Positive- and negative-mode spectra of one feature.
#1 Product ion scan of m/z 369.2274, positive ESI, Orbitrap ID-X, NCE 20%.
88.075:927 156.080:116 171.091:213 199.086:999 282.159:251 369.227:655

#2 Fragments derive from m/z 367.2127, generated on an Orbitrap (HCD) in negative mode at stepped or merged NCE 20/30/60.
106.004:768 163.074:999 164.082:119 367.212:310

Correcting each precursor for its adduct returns 368.2201 from 369.2274 as [M+H]+; 368.2200 from 367.2127 as [M-H]-.
{"formula": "C21H28N4O2", "fragments": "from the [M-H]- precursor, 164.082 C8H10N3O-; 163.074 C8H9N3O-; 106.004 C4N3O-", "smiles": "Cc1ccc(C(CNc2oc(C(C)(C)C)nc2C#N)N2CCOCC2)cc1"}
